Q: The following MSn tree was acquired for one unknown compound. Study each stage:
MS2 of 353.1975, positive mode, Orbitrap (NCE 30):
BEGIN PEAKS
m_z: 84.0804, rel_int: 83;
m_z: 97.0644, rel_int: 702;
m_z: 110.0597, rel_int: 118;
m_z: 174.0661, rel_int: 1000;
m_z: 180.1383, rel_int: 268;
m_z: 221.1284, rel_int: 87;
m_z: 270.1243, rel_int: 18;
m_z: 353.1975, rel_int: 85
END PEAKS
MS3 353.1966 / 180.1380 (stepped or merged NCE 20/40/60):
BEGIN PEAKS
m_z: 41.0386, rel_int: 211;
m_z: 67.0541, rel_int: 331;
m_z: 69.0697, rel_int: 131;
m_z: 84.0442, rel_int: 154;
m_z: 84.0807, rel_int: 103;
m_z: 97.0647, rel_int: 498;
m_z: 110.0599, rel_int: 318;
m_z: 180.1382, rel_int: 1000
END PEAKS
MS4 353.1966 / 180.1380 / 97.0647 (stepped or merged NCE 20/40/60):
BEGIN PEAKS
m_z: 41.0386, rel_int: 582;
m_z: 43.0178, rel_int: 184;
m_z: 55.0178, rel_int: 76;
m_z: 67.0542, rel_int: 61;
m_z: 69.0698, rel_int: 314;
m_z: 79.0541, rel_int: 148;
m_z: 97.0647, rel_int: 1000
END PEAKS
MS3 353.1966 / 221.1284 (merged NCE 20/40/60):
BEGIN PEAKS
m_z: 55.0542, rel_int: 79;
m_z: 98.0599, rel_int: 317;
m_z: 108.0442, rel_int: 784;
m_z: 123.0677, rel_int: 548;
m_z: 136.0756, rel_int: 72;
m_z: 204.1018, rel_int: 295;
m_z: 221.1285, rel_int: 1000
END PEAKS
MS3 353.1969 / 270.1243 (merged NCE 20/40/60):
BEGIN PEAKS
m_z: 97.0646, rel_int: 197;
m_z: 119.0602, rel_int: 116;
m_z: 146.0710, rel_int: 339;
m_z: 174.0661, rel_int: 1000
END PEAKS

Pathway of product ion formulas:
C20H25N4O2+, minus C9H7N3O gives C11H18NO+, minus C5H9N gives C6H9O+
ADDUCT: [M+H]+
FORMULA: C20H24N4O2
SMILES: C1(Oc2ncc(-c3ccncc3)cn2)CCN(C(=O)C2CC2(C)C)CC1
